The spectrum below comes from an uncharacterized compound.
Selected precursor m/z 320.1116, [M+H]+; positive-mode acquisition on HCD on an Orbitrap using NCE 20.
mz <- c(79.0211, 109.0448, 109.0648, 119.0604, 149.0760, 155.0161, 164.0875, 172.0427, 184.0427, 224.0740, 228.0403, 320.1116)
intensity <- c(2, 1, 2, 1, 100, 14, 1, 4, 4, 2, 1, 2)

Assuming [M+H]+, subtracting the adduct gives 320.1116 - 1.0073 = 319.1043 Da for the neutral.
Of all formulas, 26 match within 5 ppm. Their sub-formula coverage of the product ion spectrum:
C17H18FNO2S +0.3 ppm, 99%
C15H12F3N5 -0.5 ppm, 97%
C14H19F2NO3S -3.3 ppm, 98%
C12H13F4N5O -4.1 ppm, 98%
Scoring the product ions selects C17H18FNO2S (mass error +0.3 ppm, RDBE 9).
Going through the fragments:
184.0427 C8H10NO2S+, loss of C9H9F
172.0427 C7H10NO2S+, loss of C10H9F
155.0161 C7H7O2S+, loss of C10H12FN
149.0760 C10H10F+, loss of C7H9NO2S
Likely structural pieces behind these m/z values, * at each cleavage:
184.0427 *CN(*)S(=O)(=O)c1ccc(C)cc1
172.0427 *N(*)S(=O)(=O)c1ccc(C)cc1
155.0161 *S(=O)(=O)c1ccc(C)cc1
149.0760 *CCCC(*)c1ccc(F)cc1
Compound: Ro 67-7476. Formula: C17H18FNO2S. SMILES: Cc1ccc(S(=O)(=O)N2CCCC2c2ccc(F)cc2)cc1.
A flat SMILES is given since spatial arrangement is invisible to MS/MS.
